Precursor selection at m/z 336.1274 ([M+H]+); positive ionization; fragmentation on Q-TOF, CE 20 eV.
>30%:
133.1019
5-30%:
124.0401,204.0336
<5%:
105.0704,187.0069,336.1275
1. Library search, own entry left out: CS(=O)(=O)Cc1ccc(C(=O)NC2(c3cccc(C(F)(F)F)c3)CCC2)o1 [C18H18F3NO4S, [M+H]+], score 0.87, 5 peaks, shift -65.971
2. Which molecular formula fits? C17H21NO4S
3. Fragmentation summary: 204.0336 C7H10NO4S+; 133.1019 C10H13+; 124.0401 C6H6NO2+
4. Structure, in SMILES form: Cc1cc(C)cc(C(C)NC(=O)c2ccc(CS(C)(=O)=O)o2)c1
